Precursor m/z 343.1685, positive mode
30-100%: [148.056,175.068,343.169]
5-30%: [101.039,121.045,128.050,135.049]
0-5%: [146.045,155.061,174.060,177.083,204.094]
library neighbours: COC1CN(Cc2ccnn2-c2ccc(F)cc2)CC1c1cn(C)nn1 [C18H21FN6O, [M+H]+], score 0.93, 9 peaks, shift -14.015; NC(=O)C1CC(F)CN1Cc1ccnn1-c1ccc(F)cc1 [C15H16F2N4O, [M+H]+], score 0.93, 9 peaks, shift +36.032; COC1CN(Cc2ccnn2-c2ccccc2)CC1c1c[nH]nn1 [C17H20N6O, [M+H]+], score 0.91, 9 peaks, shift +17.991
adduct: [M+H]+
formula: C17H19FN6O
fragments: 175.068 C10H8FN2+; 174.060 C10H7FN2+
smiles: COC1CN(Cc2ccnn2-c2ccc(F)cc2)CC1c1c[nH]nn1
name: 4-[(3S,4S)-1-{[1-(4-fluorophenyl)-1H-pyrazol-5-yl]methyl}-4-methoxypyrrolidin-3-yl]-1H-1,2,3-triazole
instrument: Bruker timsTOF Pro 2
collision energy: stepped 20/40/60 eV
ccs: 175.7
